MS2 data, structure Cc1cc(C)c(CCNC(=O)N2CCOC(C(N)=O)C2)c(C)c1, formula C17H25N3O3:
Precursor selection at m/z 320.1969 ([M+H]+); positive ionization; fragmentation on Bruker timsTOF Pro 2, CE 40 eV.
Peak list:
- Abundant (above 30% of base peak): 86.0603 [C4H8NO+],147.1175 [C11H15+]
- Less abundant (5-30%): 131.0818 [C5H11N2O2+],119.0861 [C9H11+],145.1018 [C11H13+]
- Low abundance (below 5%): 114.0553 [C5H8NO2+],102.0549 [C4H8NO2+],132.0903 [C5H12N2O2+],105.0701 [C8H9+],129.0662 [C5H9N2O2+],91.0544 [C7H7+]
